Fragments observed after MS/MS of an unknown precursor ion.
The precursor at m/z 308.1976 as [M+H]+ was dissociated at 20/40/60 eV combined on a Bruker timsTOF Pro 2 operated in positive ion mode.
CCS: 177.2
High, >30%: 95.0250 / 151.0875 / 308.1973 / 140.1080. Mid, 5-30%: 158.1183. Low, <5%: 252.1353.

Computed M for [M+H]+: 308.1976 - 1.0073 = 307.1903
Mass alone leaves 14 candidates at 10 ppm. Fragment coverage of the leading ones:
C13H26FN3O4 -1.3 ppm, 74%
C16H25N3O3 +2.4 ppm, 100%
C11H26ClN7O +5.2 ppm, 73%
C9H22FN9O2 +7.4 ppm, 74%
Of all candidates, C16H25N3O3 explains the product ions best (+2.4 ppm, RDBE 6).
Fragment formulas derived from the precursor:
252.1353 C12H18N3O3+, loss of butene (C4H8)
158.1183 C8H16NO2+, loss of C8H10N2O
151.0875 C8H11N2O+, loss of C8H15NO2
140.1080 C8H14NO+, loss of C8H12N2O2
95.0250 C4H3N2O+, loss of C12H23NO2
For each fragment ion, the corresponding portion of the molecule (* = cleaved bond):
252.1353 *n1cc(C(=O)N2CCCCC2CCC(=O)O)cn1
158.1183 *N1CCCCC1CCC(=O)O
151.0875 *C(=O)c1cnn(C(C)(C)C)c1
95.0250 *C(=O)c1cnn(*)c1
What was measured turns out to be N1(C(=O)c2cnn(C(C)(C)C)c2)CCCCC1CCC(=O)O, i.e. C16H25N3O3.
